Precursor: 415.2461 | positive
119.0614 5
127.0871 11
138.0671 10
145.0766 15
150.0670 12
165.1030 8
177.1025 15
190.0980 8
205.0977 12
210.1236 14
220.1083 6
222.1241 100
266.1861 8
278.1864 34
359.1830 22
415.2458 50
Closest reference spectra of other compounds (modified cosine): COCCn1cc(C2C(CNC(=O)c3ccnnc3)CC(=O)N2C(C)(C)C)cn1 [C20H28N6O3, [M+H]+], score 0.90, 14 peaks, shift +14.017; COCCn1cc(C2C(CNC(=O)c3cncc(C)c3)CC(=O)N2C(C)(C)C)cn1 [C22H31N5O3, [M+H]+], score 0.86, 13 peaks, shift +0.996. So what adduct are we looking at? [M+H]+. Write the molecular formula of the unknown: C21H30N6O3. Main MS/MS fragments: 359.1830 C17H23N6O3+; 278.1864 C15H24N3O2+; 222.1241 C11H16N3O2+. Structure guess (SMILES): c1(C(=O)NCC2CC(=O)N(C(C)(C)C)C2c2cnn(CCOC)c2)cnnc(C)c1. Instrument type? Bruker timsTOF Pro 2. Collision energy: 20/40/60 eV combined. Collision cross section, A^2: 204.3.
